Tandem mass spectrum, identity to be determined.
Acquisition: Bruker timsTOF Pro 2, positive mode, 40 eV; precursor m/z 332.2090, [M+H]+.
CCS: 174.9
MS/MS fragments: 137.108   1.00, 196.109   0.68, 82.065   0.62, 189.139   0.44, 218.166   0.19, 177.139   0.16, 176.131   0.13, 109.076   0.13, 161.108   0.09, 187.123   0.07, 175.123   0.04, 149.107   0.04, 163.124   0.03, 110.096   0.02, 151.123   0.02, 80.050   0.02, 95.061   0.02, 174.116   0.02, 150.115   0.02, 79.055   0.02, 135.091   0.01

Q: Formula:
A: C17H25N5O2
Q: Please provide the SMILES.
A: C1CCCc2c1nc(C1CCCN1Cc1noc(COC)n1)n2C
